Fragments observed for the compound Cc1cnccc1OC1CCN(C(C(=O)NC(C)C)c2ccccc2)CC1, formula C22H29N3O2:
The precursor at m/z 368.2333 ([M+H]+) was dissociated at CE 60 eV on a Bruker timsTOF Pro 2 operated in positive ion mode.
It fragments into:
high (over 30%): m/z 106.065 [C7H8N+]	172.113 [C12H14N+]	91.054 [C7H7+]
mid (5 to 30%): m/z 79.054 [C6H7+]	148.112 [C10H14N+]	118.065 [C8H8N+]	104.062 [C8H8+]	281.164 [C18H21N2O+]	144.081 [C10H10N+]	130.066 [C9H8N+]	158.099 [C11H12N+]	131.074 [C9H9N+]
Ion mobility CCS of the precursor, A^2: 196.5
